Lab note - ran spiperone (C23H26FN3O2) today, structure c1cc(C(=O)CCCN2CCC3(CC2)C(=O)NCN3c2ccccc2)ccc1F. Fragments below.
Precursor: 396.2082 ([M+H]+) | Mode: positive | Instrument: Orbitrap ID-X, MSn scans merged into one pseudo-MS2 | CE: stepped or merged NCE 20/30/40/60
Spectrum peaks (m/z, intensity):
+++ 30-100%: 75.0228 / 98.0599 / 113.0396 / 123.0240 / 123.0351 / 165.0710 | ++ 5-30%: 291.1506 / 396.2086
